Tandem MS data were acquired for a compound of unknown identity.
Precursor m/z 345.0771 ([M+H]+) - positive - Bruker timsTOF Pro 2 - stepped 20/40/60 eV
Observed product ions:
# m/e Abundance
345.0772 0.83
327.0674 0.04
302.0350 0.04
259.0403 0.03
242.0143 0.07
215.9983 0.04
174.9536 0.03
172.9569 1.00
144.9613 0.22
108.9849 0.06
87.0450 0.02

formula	C15H18Cl2N2O3
smiles	O=C(O)CCCN1CCN(C(=O)c2c(Cl)cccc2Cl)CC1
